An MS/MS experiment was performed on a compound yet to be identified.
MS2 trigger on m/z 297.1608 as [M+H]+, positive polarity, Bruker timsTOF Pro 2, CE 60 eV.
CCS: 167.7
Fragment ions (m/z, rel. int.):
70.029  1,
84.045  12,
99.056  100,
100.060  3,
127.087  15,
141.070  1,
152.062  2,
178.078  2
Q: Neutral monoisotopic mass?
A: 296.1525
Q: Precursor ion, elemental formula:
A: C18H21N2O2+
Q: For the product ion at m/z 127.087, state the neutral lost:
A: C12H10O
Q: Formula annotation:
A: C18H20N2O2
Q: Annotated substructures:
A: urea, benzene ring
Q: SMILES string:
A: O=C(NCCOc1ccccc1-c1ccccc1)N1CCC1
Q: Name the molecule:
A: N-(2-{[1,1'-biphenyl]-2-yloxy}ethyl)azetidine-1-carboxamide
